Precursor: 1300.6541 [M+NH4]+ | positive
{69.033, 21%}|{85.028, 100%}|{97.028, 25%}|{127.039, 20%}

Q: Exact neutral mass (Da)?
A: 1282.6194
Q: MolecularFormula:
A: C60H98O29
Q: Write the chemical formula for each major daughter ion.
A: 97.028 C5H5O2+; 85.028 C4H5O2+; 69.033 C4H5O+
Q: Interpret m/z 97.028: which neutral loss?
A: C55H97NO27
Q: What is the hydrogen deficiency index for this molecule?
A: 12
Q: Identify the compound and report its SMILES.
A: C1(OC2OC(CO)C(O)C(OC3OC(CO)C(O)C(OC4OC(CO)C(O)C(OC5OC(COC6OC(CO)C(O)C(O)C6O)C(O)C(O)C5O)C4O)C3O)C2O)CCC2(C)C(CCC3(C)C2CC=C2C4CC(C)(C)C(O)CC4(C(=O)O)CCC23C)C1(C)C
Q: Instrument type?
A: Orbitrap ID-X
Q: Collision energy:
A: NCE 60
